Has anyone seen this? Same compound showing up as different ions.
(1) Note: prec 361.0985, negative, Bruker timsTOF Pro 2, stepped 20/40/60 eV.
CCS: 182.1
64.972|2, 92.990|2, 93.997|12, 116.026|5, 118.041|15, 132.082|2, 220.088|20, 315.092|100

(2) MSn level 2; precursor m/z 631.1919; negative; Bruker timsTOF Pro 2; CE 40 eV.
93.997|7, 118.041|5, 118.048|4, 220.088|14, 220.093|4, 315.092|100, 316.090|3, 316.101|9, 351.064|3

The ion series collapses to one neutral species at 316.1003 from 361.0985 as [M+HCOO]-; 316.0996 from 631.1919 as [2M-H]-.
Formula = C15H16N4O2S
Fragments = from the [2M-H]- precursor, 315.092 C15H15N4O2S-; 220.088 C14H10N3-; 118.041 C6H4N3-; 93.997 CH4NO2S-
Smiles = CNS(=O)(=O)Cc1ccc(CNc2ccc(C#N)cn2)cc1
Name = 1-(4-{[(5-cyanopyridin-2-yl)amino]methyl}phenyl)-N-methylmethanesulfonamide
